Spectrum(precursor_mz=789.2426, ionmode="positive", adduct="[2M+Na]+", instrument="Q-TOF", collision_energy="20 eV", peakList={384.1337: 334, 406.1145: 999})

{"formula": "C18H17F4N3O2"}
